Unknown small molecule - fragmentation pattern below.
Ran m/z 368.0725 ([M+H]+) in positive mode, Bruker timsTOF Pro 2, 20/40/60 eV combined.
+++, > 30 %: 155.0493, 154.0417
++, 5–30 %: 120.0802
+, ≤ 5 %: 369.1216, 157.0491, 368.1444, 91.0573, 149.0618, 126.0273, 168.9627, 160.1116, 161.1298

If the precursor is [M+H]+, then M = 368.0725 - 1.0073 = 367.0652 Da.
Of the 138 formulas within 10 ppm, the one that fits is C17H18ClNO4S (+2.0 ppm, RDBE 9).
The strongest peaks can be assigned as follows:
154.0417 C8H9ClN+, loss of C9H10O4S
120.0802 C8H10N+, loss of C9H9ClO4S
Structural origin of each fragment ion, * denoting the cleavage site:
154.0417 *N(C)c1ccc(C)c(Cl)c1
120.0802 *c1cc(N(*)C)ccc1C
What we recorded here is methyl 2-{3-[(3-chloro-4-methylphenyl)(methyl)sulfamoyl]phenyl}acetate, with formula C17H18ClNO4S and SMILES COC(=O)Cc1cccc(S(=O)(=O)N(C)c2ccc(C)c(Cl)c2)c1.
